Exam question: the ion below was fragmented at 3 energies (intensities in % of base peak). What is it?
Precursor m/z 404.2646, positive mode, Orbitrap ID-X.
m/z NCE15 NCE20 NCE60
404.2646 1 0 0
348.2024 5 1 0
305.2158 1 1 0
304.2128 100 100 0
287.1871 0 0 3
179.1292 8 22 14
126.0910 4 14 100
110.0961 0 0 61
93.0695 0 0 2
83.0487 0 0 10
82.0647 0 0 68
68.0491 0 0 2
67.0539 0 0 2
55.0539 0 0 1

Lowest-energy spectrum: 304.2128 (C16H26N5O+) on top. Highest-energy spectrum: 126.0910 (C7H12NO+) on top.
adduct: [M+H]+
fragments: 304.2128 C16H26N5O+; 179.1292 C9H15N4+; 126.0910 C7H12NO+; 110.0961 C7H12N+; 83.0487 C5H7O+; 82.0647 C5H8N+
formula: C21H33N5O3
smiles: CC(C)(C)OC(=O)N1CCC(CC(=O)N2C3CCC2CC(n2cncn2)C3)CC1
